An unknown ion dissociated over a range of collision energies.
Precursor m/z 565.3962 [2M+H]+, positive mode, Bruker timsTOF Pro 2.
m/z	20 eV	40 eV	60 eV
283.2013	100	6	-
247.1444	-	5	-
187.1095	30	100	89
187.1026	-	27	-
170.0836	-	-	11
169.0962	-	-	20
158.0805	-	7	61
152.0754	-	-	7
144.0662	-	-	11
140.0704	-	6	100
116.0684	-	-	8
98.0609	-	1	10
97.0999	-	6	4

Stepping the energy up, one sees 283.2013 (C15H27N2O3+) lose its lead to 140.0704 (C7H10NO2+).
Q: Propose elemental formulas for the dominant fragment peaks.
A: 283.2013 C15H27N2O3+, 187.1095 C8H15N2O3+, 158.0805 C7H12NO3+, 140.0704 C7H10NO2+
Q: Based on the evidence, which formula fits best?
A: C15H26N2O3
Q: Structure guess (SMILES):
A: CC1CCCCC1OCCNC(=O)C1CCC(=O)NC1
